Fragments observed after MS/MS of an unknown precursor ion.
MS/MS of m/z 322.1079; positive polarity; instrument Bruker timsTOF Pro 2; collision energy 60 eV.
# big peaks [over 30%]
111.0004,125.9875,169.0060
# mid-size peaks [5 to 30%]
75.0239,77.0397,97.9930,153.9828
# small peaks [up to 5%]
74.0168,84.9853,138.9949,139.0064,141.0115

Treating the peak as [M+H]+ leaves a neutral of 322.1079 - 1.0073 = 321.1006 Da.
Mass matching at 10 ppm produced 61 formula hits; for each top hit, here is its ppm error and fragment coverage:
C12H15N7O2S -0.5 ppm, 100%
C11H17ClFN5O3 +0.7 ppm, 100%
C11H19N3O6S +3.6 ppm, 100%
C14H16ClN5O2 +4.3 ppm, 100%
C13H16N5O3P +4.8 ppm, 100%
NOTE: C14H16ClN5O2 and C12H15N7O2S tie on coverage -> reporting C14H16ClN5O2 (+4.3 ppm, RDBE 9)
Major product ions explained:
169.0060 C8H6ClO2+, loss of C6H11N5
111.0004 C6H4Cl+, loss of C8H13N5O2
97.9930 C5H3Cl+, loss of C9H14N5O2
77.0397 C6H5+, loss of C8H12ClN5O2; phenyl
75.0239 C6H3+, loss of C8H14ClN5O2
Formula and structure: C14H16ClN5O2; COc1ccc(Cl)cc1C(=O)N1CCCC(c2nnn[nH]2)C1
